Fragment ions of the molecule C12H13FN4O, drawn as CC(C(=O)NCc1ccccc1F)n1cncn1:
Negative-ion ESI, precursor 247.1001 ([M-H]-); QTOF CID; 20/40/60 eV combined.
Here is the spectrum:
68.0263 (100)
121.0504 (9)
247.0993 (24)
